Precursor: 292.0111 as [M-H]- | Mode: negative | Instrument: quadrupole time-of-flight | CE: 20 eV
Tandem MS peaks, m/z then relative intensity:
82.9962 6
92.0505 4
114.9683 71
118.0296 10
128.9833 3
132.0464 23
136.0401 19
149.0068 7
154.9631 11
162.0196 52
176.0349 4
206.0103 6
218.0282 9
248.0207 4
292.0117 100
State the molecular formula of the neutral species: C13H11NO3S2. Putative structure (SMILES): O=C(CSc1cccs1)Nc1ccc(C(=O)O)cc1.
